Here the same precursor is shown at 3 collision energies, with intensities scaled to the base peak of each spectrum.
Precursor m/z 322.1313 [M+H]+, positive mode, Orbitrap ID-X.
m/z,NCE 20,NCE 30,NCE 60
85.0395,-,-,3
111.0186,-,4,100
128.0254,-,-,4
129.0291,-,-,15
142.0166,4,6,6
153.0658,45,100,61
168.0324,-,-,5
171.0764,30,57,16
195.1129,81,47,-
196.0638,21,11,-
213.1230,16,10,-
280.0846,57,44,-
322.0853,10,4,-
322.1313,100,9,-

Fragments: 280.0846 C13H15ClN3O2+, 195.1129 C10H15N2O2+, 153.0658 C7H9N2O2+
Formula: C16H20ClN3O2
Smiles: CCCOc1nn(CCC)cc1C(=O)Nc1ccccc1Cl
